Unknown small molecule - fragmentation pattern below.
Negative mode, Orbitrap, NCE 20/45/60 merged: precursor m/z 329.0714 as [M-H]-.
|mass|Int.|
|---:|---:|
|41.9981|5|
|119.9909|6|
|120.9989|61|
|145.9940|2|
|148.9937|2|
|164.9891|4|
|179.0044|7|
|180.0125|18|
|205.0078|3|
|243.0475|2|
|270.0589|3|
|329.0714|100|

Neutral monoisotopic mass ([M-H]-): 329.0714 + 1.0073 = 330.0787 Da
Formula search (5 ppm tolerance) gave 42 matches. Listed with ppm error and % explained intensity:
C15H14N4O3S 0.0 ppm, 100%
C10H15ClN8OS +2.6 ppm, 100%
C9H15N8O2PS +3.2 ppm, 100%
C12H15FN4O4S -3.4 ppm, 100%
Equal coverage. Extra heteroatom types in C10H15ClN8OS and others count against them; C15H14N4O3S stands (0.0 ppm, RDBE 11).
Observed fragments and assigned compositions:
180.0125 C8H6NO2S-, loss of C7H7N3O
164.9891 C7H3NO2S-, loss of C8H10N3O
120.9989 C6H3NS-, loss of C9H10N3O3
119.9909 C6H2NS-, loss of C9H11N3O3
41.9981 CNO-, loss of C14H13N3O2S; cyanate
So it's COC(=O)c1cc2[nH]c(C(=O)N3Cc4cnn(C)c4C3)cc2s1, which fits C15H14N4O3S.
